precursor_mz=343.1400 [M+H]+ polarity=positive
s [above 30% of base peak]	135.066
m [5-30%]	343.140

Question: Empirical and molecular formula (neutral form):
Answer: C17H18N4O4
Question: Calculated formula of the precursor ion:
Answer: C17H19N4O4+
Question: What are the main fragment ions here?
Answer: 135.066 C6H7N4+
Question: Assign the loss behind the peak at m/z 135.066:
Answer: C11H12O4
Question: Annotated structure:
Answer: Nc1ncnc2c1ccn2C1OC(C(O)c2ccccc2)C(O)C1O
Question: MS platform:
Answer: Orbitrap ID-X
Question: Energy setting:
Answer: 20% (normalized)
